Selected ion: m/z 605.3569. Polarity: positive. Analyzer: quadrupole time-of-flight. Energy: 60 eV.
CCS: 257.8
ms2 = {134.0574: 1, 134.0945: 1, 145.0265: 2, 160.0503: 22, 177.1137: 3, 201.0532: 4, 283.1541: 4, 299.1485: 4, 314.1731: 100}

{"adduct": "[2M+Na]+", "formula": "C17H25NO3", "precursor_ion": "C34H50N2NaO6+", "groups": "amide, methoxy, benzene ring", "smiles": "COc1cc(C)ccc1OCC(=O)NC1CCCCCC1"}
